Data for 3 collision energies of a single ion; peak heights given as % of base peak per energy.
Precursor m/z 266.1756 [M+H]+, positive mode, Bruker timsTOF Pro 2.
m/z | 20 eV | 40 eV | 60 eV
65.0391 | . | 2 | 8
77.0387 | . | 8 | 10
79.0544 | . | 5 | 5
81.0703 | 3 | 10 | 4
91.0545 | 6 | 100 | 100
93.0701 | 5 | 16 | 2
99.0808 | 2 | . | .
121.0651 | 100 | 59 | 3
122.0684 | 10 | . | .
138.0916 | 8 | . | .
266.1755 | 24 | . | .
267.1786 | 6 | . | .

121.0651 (C8H9O+) rules the low-energy spectrum, and 91.0545 (C7H7+) rules the high-energy one.
Annotate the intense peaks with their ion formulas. 121.0651 C8H9O+, 93.0701 C7H9+, 91.0545 C7H7+
Molecular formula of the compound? C15H23NO3
Any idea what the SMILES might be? COc1ccccc1CNC1(CCO)CCOCC1
